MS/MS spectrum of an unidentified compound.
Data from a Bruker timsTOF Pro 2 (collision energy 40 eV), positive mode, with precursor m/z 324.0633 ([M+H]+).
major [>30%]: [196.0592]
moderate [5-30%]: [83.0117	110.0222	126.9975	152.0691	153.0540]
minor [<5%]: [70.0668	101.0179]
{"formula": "C11H12F3N3O3S", "smiles": "O=C(Nc1nccs1)C1CCCN1C(=O)OCC(F)(F)F"}
